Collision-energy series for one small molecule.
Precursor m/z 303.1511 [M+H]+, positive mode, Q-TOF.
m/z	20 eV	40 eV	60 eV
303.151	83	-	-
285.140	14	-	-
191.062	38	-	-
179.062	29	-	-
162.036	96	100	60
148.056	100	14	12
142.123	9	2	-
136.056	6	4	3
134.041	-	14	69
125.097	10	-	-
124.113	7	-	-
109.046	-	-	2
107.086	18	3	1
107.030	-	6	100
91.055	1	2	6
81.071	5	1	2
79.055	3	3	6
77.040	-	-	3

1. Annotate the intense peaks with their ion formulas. 285.140 C17H18FN2O+; 191.062 C10H8FN2O+; 179.062 C9H8FN2O+; 162.036 C9H5FNO+; 134.041 C8H5FN+; 125.097 C8H13O+
2. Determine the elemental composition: C17H19FN2O2
3. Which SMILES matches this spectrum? C12CCCC1(CNC(=O)c1cc3c(F)cccc3[nH]1)CCO2
